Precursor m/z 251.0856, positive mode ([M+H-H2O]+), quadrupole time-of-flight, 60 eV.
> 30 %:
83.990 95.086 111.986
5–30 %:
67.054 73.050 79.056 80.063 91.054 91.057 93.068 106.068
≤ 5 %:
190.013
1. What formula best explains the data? C12H16N2O3S
2. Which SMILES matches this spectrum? O=C(NC1CCCCCC1C(=O)O)c1cscn1
